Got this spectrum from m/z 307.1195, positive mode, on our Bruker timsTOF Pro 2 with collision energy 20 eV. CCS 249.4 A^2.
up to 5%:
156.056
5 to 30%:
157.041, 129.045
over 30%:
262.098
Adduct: [M+H]+
Formula: C17H14N4O2
Smiles: NC(=O)C(NC(=O)c1cnc2ccccc2n1)c1ccccc1
